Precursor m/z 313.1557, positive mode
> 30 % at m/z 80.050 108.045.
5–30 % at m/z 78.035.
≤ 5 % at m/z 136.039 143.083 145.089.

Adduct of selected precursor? [M+H]+
Mass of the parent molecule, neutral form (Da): 312.1474
What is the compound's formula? C18H20N2O3
Assign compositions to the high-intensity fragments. 136.039 C7H6NO2+; 108.045 C6H6NO+; 80.050 C5H6N+; 78.035 C5H4N+
In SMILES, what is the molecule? N(C(=O)Cn1ccccc1=O)c1cccc(OC2CCCC2)c1
MS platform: Bruker timsTOF Pro 2
Energy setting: 60 eV
